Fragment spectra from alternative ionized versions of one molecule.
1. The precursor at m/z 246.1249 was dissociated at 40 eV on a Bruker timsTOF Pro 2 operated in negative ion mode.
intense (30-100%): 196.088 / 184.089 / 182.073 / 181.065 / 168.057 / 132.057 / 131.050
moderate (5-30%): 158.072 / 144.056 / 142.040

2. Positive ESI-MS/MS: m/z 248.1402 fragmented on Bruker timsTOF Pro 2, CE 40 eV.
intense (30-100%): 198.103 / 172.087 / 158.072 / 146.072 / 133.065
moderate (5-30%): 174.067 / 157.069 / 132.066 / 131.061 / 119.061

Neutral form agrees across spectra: 247.1322 from 246.1249 as [M-H]-, 247.1329 from 248.1402 as [M+H]+.
- Best-fit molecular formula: C13H17N3O2
- Product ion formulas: from the [M-H]- precursor, 196.088 C12H10N3-, 184.089 C11H10N3-, 182.073 C11H8N3-, 168.057 C10H6N3-, 132.057 C7H6N3-
- Annotated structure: c1cccc2nc(N3CC(OC)CC3CO)[nH]c12
